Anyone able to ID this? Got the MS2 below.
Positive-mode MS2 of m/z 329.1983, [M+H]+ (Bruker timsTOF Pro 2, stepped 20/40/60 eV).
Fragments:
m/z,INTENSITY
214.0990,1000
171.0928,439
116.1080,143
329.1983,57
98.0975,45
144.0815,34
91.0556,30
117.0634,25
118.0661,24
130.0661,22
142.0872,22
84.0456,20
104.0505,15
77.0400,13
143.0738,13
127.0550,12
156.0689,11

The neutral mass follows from [M+H]+ as 329.1983 - 1.0073 = 328.1910 Da.
27 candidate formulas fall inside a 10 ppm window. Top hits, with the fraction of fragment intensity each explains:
C9H26FN8O2P +3.0 ppm, 97%
C18H24N4O2 +3.3 ppm, 99%
C10H28N6O4S +5.3 ppm, 88%
C11H21FN10O +8.0 ppm, 75%
Parsimony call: C18H24N4O2 (+3.3 ppm, RDBE 9) beats C9H26FN8O2P, which covers the fragments equally but needs more heteroatom kinds.
Assign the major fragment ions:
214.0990 C12H12N3O+, loss of C6H13NO
171.0928 C11H11N2+, loss of C7H14N2O2
116.1080 C6H14NO+, loss of C12H11N3O
98.0975 C6H12N+, loss of C12H13N3O2
Fragment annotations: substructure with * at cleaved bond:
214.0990 *C(=O)NCCc1ccn(-c2ccccc2)n1
171.0928 *CCc1ccn(-c2ccccc2)n1
116.1080 *N1CC(C)OC(C)C1
Final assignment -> 2,6-dimethyl-N-[2-(1-phenyl-1H-pyrazol-3-yl)ethyl]morpholine-4-carboxamide, C18H24N4O2, c1ccc(-n2ccc(CCNC(=O)N3CC(C)OC(C)C3)n2)cc1
